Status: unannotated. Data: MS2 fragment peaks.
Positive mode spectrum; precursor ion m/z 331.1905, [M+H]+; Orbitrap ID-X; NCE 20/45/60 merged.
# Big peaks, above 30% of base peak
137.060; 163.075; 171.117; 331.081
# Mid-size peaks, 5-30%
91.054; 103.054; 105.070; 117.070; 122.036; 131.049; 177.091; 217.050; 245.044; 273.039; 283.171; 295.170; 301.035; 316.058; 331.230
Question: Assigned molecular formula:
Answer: C20H26O4
Question: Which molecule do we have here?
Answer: 1-(4-hydroxy-3-methoxyphenyl)-7-phenylheptane-3,5-diol
Question: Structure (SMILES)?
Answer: C(Cc1ccccc1)C(O)CC(O)CCc1ccc(O)c(OC)c1
